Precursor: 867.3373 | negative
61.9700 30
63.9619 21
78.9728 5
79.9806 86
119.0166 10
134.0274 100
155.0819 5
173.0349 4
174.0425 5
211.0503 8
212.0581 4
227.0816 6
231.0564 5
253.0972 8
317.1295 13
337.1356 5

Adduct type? [M-H]-
What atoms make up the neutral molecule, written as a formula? C40H52F4N6O9S
What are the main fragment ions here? 79.9806 H2NO2S-, 63.9619 O2S-, 61.9700 NOS-
Proposed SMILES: CCC1C2CN(C(=O)C(C(C)(C)C)NC(=O)OC3CC3CCCCC(F)(F)c3nc4ccc(OC)cc4nc3O2)C1C(=O)NC1(C(=O)NS(=O)(=O)C2(C)CC2)CC1C(F)F
Compound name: Voxilaprevir
Instrument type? Orbitrap ID-X
Which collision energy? NCE 60%
